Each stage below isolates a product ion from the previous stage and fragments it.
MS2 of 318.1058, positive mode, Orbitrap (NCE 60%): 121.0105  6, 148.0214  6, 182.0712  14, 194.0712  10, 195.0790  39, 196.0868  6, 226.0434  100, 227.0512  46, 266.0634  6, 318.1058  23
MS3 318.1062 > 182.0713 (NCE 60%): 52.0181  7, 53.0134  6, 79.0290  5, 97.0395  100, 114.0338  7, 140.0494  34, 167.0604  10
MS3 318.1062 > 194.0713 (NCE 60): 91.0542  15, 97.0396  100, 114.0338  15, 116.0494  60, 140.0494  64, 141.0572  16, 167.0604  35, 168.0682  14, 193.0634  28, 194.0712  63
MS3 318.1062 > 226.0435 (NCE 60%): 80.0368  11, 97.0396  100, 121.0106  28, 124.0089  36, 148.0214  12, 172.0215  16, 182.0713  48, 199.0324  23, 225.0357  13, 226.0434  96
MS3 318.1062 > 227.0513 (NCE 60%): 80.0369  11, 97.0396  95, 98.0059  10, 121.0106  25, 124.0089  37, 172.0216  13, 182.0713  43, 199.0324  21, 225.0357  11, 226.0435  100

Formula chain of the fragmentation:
C19H16N3S+ -(C7H8S)-> C12H8N3+
C19H16N3S+ -(C7H8)-> C12H8N3S+
C19H16N3S+ -(C7H7)-> C12H9N3S+
ADDUCT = [M+H]+
FORMULA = C19H15N3S
SMILES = Cc1ccc(Sc2c(-c3ccccc3)nc3ncccn23)cc1
